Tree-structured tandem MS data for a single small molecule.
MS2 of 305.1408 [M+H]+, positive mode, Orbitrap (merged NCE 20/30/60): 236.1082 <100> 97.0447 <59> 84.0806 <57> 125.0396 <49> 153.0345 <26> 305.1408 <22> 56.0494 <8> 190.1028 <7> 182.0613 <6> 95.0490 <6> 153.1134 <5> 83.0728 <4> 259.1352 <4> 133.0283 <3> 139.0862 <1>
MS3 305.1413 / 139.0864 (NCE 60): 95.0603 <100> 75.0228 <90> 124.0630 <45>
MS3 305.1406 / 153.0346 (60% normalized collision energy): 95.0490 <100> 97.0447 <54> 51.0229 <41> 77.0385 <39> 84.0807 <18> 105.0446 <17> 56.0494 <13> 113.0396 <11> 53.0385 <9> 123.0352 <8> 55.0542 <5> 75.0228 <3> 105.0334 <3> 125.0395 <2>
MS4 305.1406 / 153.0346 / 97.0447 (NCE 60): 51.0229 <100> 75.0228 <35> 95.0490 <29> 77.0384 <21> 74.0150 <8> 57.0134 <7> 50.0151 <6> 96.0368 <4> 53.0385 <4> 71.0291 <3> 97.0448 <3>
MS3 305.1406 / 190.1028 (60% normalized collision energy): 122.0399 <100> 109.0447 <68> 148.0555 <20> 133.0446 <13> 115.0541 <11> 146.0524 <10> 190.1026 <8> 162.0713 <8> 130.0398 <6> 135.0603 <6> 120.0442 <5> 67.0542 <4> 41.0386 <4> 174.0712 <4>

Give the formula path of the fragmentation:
C15H18FN4O2+, minus C7H12N4 gives C8H6FO2+, minus C2O2 gives C6H6F+
C15H18FN4O2+, minus C3H5N3O2 gives C12H13FN+
- Elemental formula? C15H17FN4O2
- Structural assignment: O=C(O)C(c1ccccc1F)N1CCCC(n2cncn2)C1
